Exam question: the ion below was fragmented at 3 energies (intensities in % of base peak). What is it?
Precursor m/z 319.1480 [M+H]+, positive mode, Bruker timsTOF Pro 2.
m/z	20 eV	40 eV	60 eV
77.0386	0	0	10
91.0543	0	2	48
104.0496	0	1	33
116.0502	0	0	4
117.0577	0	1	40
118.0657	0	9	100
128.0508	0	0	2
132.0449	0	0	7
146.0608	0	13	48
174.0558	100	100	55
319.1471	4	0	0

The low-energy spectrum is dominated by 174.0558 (C10H8NO2+), the high-energy spectrum by 118.0657 (C8H8N+).
FRAGMENTS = 174.0558 C10H8NO2+; 146.0608 C9H8NO+; 118.0657 C8H8N+; 117.0577 C8H7N+; 104.0496 C7H6N+; 91.0543 C7H7+; 77.0386 C6H5+
FORMULA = C17H22N2O2S
SMILES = CC(C)C1CN(C(=O)c2ccc3c(c2)CCC(=O)N3)CCS1
